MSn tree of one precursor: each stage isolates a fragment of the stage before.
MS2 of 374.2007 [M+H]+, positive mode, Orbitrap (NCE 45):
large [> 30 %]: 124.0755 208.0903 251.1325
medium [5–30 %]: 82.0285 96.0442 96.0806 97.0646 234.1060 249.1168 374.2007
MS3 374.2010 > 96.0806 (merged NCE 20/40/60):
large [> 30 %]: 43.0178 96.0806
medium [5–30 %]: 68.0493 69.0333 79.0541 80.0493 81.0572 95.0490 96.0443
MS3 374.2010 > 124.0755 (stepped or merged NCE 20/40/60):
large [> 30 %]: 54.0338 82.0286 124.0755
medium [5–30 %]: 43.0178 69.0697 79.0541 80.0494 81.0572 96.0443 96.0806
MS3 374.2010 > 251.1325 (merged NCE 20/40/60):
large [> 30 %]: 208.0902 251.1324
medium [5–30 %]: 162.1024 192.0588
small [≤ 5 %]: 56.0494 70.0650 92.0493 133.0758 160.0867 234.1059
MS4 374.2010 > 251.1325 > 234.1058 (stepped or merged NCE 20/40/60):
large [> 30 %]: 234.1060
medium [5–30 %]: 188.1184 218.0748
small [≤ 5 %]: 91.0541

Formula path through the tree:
C19H28N5OS+ -(C13H18N4OS)-> C6H10N+
C19H28N5OS+ -(C12H18N4S)-> C7H10NO+
C19H28N5OS+ -(C7H9NO)-> C12H19N4S+ -(H3N)-> C12H16N3S+
{"formula": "C19H27N5OS", "smiles": "CSc1nc(C2CC2)cc(N2CCN(Cc3ncoc3C(C)C)CC2)n1"}
